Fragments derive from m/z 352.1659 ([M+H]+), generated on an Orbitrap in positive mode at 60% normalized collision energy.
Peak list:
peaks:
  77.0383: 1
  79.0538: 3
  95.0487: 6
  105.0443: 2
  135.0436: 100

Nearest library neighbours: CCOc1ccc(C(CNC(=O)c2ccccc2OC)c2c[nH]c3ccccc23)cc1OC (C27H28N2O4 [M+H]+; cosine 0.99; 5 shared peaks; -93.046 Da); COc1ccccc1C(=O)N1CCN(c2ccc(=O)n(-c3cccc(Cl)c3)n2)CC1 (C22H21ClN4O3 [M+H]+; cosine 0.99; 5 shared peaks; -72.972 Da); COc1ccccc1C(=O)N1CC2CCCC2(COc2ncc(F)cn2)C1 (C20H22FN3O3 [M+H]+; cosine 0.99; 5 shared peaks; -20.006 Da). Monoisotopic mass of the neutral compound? 351.1583. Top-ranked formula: C20H21N3O3. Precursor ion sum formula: C20H22N3O3+. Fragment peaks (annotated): 135.0436 C8H7O2+, 95.0487 C6H7O+. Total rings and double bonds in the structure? 12. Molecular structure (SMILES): COc1ccccc1C(=O)N1CCCC(COc2cc(C#N)ccn2)C1.
